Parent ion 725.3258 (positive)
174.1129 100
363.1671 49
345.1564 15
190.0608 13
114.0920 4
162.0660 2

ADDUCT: [2M+H]+
FORMULA: C17H22N4O5
FRAGMENTS: 345.1564 C17H21N4O4+, 190.0608 C9H8N3O2+, 174.1129 C8H16NO3+, 114.0920 C6H12NO+
SMILES: Cc1[nH]c2ccnn2c(=O)c1CC(=O)N(CCC(=O)O)CC1CCCO1
INSTRUMENT: Bruker timsTOF Pro 2
COLLISION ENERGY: 40 eV
CCS: 249.8
